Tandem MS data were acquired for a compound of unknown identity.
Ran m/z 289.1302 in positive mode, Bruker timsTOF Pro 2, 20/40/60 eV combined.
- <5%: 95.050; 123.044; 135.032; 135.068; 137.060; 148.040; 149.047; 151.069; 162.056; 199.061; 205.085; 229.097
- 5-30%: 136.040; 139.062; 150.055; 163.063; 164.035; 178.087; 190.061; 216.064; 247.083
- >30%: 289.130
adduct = [M+H]+
fragments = 178.087 C10H12NO2+, 164.035 C8H6NO3+, 163.063 C7H7N4O+, 150.055 C8H8NO2+, 139.062 C5H7N4O+
formula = C14H16N4O3
rdbe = 9
groups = amide; methoxy; benzene ring
smiles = COc1ccc2c(c1)N(C(=O)c1cnnn1C)CC(C)O2
